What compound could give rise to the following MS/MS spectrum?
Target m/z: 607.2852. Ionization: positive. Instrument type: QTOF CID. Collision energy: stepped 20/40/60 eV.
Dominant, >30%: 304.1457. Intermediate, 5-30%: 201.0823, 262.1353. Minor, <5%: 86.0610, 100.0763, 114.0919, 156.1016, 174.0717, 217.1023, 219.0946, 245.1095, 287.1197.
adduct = [2M+H]+
precursor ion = C32H37F2N6O4+
formula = C16H18FN3O2
rdbe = 9
groups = amide, aniline nitrogen, nitrile, benzene ring, piperidine, morpholine, aryl fluoride
smiles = C(#N)c1cc(F)ccc1N1CCC2OCCN(C(C)=O)C2C1
